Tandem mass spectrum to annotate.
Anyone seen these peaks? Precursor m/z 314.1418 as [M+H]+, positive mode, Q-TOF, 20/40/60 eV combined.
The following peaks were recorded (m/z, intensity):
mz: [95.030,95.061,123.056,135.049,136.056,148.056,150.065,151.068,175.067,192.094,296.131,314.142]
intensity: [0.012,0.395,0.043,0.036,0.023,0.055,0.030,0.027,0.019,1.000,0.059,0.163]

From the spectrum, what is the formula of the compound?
C16H16FN5O
Molecular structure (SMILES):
c1ccc(-n2nc(NC(=O)Cc3cc(C)[nH]n3)cc2C)cc1F
Proposed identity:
N-[1-(3-fluorophenyl)-5-methyl-1H-pyrazol-3-yl]-2-(5-methyl-1H-pyrazol-3-yl)acetamide
